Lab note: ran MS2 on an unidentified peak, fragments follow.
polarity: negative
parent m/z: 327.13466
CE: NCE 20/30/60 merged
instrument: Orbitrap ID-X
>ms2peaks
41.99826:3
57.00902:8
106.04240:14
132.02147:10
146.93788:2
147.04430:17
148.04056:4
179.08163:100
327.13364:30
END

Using [M-H]-, the arithmetic 327.13466 + 1.0073 gives 328.1419 Da for M.
26 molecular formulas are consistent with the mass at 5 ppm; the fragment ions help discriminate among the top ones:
C18H20N2O4 -1.1 ppm, 99%
C13H21ClN6O2 +1.5 ppm, 99%
C12H21N6O3P +2.0 ppm, 99%
Equal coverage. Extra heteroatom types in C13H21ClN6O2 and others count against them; C18H20N2O4 stands (-1.1 ppm, RDBE 10).
Candidate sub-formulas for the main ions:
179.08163 C9H11N2O2-, loss of C9H8O2
148.04056 C8H6NO2-, loss of C10H13NO2
147.04430 C9H7O2-, loss of C9H12N2O2
132.02147 C8H4O2-, loss of C10H15N2O2
106.04240 C7H6O-, loss of C11H13N2O3
57.00902 CHN2O-, loss of C17H18O3
41.99826 CNO-, loss of C17H19NO3; cyanate
Verdict: COc1ccc(CC(=O)NNC(=O)Cc2ccc(OC)cc2)cc1 (formula C18H20N2O4).
